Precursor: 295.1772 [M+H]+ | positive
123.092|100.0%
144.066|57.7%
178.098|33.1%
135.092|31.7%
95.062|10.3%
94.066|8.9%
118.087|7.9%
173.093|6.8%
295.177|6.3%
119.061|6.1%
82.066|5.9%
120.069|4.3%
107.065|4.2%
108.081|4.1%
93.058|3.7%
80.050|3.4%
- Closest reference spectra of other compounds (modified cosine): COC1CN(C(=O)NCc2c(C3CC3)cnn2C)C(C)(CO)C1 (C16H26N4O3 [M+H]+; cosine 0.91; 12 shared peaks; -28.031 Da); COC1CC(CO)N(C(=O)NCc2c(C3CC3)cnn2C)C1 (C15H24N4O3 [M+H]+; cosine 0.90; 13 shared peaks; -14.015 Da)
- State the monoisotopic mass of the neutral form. 294.1692
- Top-ranked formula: C14H22N4O3
- State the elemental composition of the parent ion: C14H23N4O3+
- Which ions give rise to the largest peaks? 178.098 C9H12N3O+; 173.093 C7H13N2O3+; 144.066 C6H10NO3+; 135.092 C8H11N2+; 123.092 C7H11N2+; 118.087 C5H12NO2+; 95.062 C5H7N2+; 94.066 C6H8N+
- Functional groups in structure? alcohol, urea, pyrrolidine, pyrazole
- Structure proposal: C1(c2cnn(C)c2CNC(=O)N2CC(O)CC2CO)CC1
- Instrument: Bruker timsTOF Pro 2
- Energy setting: 20/40/60 eV combined
- CCS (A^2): 170.1
